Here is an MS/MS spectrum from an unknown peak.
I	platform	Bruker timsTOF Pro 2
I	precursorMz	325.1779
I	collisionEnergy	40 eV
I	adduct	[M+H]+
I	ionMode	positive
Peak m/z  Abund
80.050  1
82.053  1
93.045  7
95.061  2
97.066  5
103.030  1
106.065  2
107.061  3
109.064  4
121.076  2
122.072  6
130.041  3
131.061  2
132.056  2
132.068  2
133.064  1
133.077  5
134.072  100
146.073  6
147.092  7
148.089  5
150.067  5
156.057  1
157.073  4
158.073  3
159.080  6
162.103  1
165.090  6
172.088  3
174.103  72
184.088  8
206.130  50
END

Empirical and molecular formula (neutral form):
C17H20N6O
2D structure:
COC1CC(CNc2ccc(C#N)nc2)N(c2cc(C)ncn2)C1
